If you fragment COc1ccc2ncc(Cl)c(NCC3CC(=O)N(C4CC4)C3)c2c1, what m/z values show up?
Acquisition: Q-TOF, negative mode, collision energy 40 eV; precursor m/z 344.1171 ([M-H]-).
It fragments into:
strong (>30%): 192.010 207.033 [C10H8ClN2O-]
medium (5-30%): 158.048 169.041 [C10H5N2O-] 205.017 [C10H6ClN2O-] 209.072 [C13H9N2O-] 292.110
weak (<5%): 177.023 [C9H6ClN2-] 195.056 [C12H7N2O-] 222.044
